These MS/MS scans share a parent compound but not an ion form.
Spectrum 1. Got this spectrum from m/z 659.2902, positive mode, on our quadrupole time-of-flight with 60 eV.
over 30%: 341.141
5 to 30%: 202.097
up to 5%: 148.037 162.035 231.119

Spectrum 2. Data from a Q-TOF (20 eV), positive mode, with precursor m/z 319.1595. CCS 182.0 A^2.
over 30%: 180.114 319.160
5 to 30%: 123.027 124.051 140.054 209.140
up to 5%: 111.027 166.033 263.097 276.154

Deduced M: 318.1505 from 659.2902 as [2M+Na]+; 318.1522 from 319.1595 as [M+H]+.
Elemental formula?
C16H22N4OS
What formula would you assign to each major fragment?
from the [M+H]+ precursor, 209.140 C10H17N4O+; 180.114 C9H14N3O+; 140.054 C7H10NS+; 124.051 C5H6N3O+; 123.027 C7H7S+
Identify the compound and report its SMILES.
N1(C(=O)Nc2cc(C)n(C(C)CC)n2)CCc2sccc2C1
